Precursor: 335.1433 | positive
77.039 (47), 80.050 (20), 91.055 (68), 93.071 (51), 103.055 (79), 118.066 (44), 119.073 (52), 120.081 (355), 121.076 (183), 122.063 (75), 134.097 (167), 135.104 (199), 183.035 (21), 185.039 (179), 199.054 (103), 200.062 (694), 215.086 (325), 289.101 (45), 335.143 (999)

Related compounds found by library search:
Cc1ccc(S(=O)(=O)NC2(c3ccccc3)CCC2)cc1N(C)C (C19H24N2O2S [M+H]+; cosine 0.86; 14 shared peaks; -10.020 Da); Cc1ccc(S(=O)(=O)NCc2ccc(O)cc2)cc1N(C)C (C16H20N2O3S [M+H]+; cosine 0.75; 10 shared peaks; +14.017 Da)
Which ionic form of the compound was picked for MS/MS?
[M+H]+
Which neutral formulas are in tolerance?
C12H25F3N2OS2 (0.0 ppm), C17H22N2O3S (+2.7 ppm), C12H20F2N6OS (-8.1 ppm), C8H21F2N6O4P (+9.1 ppm); 62 CHNOPSFCl formulas within 10 ppm
From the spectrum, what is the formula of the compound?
C17H22N2O3S
For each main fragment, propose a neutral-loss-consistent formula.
134.097 C9H12N+; 120.081 C8H10N+; 119.073 C8H9N+; 103.055 C8H7+; 91.055 C7H7+
SMILES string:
Cc1ccc(S(=O)(=O)NC(CO)c2ccccc2)cc1N(C)C
Library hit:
3-(dimethylamino)-N-(2-hydroxy-1-phenylethyl)-4-methylbenzene-1-sulfonamide
Which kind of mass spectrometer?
Bruker timsTOF Pro 2
CE:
20/40/60 eV combined
Collision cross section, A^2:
179.8
